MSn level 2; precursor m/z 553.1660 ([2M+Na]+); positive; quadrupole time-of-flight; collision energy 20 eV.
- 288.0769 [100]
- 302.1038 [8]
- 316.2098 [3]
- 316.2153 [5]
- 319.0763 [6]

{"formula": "C12H15N3O2S"}
